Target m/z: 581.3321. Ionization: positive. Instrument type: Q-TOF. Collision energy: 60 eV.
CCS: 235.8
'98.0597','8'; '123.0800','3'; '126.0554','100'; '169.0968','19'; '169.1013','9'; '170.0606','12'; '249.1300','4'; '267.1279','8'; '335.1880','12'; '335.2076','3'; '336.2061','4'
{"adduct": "[2M+H]+", "formula": "C16H22N2O3", "fragments": "170.0606 C11H8NO+; 169.0968 C8H13N2O2+; 126.0554 C6H8NO2+", "groups": "amide, lactam, benzene ring", "smiles": "Cc1cc(C)cc(OCCNC(=O)C2CC(=O)N(C)C2)c1"}
